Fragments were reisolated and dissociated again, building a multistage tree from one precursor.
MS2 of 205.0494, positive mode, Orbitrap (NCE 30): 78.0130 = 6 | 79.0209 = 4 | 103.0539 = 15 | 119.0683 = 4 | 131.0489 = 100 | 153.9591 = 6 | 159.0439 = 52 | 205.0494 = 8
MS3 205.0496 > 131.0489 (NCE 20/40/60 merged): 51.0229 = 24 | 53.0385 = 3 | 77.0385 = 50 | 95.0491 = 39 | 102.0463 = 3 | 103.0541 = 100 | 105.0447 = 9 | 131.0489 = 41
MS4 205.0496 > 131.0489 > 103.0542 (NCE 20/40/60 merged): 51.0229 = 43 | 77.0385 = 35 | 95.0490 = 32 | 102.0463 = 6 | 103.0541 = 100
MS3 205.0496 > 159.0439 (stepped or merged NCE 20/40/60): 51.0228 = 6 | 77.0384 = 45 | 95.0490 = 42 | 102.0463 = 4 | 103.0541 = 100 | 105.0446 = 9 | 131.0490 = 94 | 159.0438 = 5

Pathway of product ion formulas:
C11H9O4+ -(C2H2O3)-> C9H7O+ -(CO)-> C8H7+
C11H9O4+ -(CH2O2)-> C10H7O2+
adduct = [M+H]+
formula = C11H8O4
smiles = Cc1c(C(=O)O)oc(=O)c2ccccc12
